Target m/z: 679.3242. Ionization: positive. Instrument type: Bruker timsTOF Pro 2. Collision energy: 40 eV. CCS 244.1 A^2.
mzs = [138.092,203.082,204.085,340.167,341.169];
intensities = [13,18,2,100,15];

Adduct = [2M+H]+
Formula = C19H21N3O3
Smiles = O=C1CC2(NC(=O)Cc3cc4ccccc4c(=O)[nH]3)CCCCC2N1
